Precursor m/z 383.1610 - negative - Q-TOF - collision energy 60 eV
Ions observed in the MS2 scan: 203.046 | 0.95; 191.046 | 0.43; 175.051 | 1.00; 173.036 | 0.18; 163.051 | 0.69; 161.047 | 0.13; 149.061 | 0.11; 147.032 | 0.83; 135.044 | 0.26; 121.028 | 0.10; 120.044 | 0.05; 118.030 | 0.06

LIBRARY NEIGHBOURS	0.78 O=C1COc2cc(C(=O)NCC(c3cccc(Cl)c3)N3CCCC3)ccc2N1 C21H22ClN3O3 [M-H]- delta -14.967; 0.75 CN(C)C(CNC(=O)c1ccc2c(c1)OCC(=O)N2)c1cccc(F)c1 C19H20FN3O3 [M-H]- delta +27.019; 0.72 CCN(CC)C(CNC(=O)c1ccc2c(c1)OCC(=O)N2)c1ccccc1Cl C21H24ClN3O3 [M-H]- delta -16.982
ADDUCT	[M-H]-
NEUTRAL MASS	384.1685
FORMULA	C21H24N2O5
NAME	N-[2-(3,4-diethoxyphenyl)ethyl]-3-oxo-3,4-dihydro-2H-1,4-benzoxazine-7-carboxamide
SMILES	CCOc1ccc(CCNC(=O)c2ccc3c(c2)OCC(=O)N3)cc1OCC
